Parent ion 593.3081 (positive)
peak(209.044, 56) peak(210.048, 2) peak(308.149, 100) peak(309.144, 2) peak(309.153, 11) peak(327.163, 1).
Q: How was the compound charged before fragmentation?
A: [2M+Na]+
Q: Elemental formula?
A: C15H19N5O
Q: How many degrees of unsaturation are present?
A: 9
Q: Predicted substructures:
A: urea, pyridine, piperidine, pyrazole
Q: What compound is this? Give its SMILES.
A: CC1CCN(C(=O)Nc2ccc(-n3cccn3)nc2)CC1
Q: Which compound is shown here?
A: 4-methyl-N-[6-(1H-pyrazol-1-yl)pyridin-3-yl]piperidine-1-carboxamide
Q: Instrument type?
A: Bruker timsTOF Pro 2
Q: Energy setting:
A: 40 eV
Q: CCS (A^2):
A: 288.1
